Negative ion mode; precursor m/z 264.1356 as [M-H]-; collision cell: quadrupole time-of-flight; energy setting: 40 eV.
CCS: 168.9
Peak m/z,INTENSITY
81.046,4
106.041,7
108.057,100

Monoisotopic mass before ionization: 265.1426
Which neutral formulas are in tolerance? C13H19N3O3 (+0.9 ppm), C7H20N7O2P (+4.8 ppm), C11H24NO4P (-5.3 ppm), C13H22ClF2N (+7.5 ppm); 10 CHNOPSFCl formulas within 10 ppm
Elemental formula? C13H19N3O3
Determine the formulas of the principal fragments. 108.057 C5H6N3-; 106.041 C5H4N3-; 81.046 C4H5N2-
What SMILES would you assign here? Cc1cnc(NCC(C(=O)O)C2CCOCC2)nc1
